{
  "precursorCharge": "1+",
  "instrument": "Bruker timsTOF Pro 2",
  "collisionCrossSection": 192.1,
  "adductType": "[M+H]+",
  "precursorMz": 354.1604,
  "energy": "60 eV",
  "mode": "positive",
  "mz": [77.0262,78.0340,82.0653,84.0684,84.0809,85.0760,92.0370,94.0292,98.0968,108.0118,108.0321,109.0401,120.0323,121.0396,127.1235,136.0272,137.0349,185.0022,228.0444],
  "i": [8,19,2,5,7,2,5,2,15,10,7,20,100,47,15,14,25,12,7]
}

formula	C15H23N5O3S
smiles	C1CN(C2CC2)CCN1C(=O)Nc1ccc(S(=O)(=O)N(C)C)cn1
